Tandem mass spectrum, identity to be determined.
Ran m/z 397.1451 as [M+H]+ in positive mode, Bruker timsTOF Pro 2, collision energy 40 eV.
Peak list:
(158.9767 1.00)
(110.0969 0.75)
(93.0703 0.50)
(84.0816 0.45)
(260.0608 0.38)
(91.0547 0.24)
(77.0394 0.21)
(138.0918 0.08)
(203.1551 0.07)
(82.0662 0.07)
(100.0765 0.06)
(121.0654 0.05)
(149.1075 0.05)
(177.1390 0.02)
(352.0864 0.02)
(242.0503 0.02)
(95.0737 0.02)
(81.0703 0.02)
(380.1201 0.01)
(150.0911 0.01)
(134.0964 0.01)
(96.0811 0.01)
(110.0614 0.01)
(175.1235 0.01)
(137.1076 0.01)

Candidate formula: C20H26Cl2N2O2. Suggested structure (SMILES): NC1(C(=O)N2CCC(OCc3ccc(Cl)c(Cl)c3)CC2)CC2(CCC2)C1.
